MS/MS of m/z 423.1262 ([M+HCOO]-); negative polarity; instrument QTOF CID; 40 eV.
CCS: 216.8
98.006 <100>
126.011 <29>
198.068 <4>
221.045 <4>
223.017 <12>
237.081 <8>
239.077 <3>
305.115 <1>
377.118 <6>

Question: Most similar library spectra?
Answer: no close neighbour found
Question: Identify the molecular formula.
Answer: C18H23ClN4OS
Question: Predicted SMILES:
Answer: Cc1cnc(C(C)(C)NC(=O)NC2CCN(c3cccc(Cl)c3)C2)s1
